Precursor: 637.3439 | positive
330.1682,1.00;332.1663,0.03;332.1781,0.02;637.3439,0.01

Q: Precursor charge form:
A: [2M+Na]+
Q: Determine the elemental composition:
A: C17H25NO4
Q: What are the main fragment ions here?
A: 330.1682 C17H25NNaO4+
Q: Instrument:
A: Bruker timsTOF Pro 2
Q: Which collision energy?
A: 20 eV
Q: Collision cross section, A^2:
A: 247.2
